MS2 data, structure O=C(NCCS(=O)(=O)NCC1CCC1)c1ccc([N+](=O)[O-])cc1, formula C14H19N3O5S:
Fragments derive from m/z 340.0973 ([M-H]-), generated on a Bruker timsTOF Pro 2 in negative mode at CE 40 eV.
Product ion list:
strong (>30%): 63.963 64.971 148.044
medium (5-30%): 102.002 122.024 147.036 162.059
weak (<5%): 78.987 102.005 130.033 191.047
Collision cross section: 176.7
